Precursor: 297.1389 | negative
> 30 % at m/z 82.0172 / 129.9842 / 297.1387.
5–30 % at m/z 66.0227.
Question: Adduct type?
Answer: [M-H]-
Question: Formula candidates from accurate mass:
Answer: C13H22N4O2S (-0.6 ppm), C12H24ClFN2O3 (+0.8 ppm), C13H28ClO3P (-0.9 ppm), C11H21F3N4S (+7.6 ppm); 27 CHNOPSFCl formulas within 10 ppm
Question: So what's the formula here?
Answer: C13H22N4O2S
Question: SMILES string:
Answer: C1CCC(N2CCN(S(=O)(=O)c3ncc[nH]3)CC2C)C1
Question: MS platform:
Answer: Bruker timsTOF Pro 2
Question: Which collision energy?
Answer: 40 eV
Question: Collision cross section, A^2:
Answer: 170.8
